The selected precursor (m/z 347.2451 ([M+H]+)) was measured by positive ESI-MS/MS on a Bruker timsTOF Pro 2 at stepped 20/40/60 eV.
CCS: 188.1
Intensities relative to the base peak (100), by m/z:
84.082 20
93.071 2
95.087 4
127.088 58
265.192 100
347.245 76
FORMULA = C19H30N4O2
SMILES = Cc1nccn1CC1CCCN1C(=O)NC1CCCC12CCOCC2
